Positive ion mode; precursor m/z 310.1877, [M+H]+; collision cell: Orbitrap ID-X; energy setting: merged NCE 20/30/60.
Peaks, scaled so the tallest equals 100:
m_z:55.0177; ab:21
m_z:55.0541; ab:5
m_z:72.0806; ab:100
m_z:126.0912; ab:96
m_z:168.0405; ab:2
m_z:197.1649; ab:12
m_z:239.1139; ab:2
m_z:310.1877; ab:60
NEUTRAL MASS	309.1801
PRECURSOR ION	C14H24N5O3+
FRAGMENTS	197.1649 C11H21N2O+, 126.0912 C7H12NO+, 72.0806 C4H10N+, 55.0541 C4H7+, 55.0177 C3H3O+
FORMULA	C14H23N5O3
RDBE	6
SMILES	CC(C)(CNC(=O)CCn1cc([N+](=O)[O-])cn1)N1CCCC1
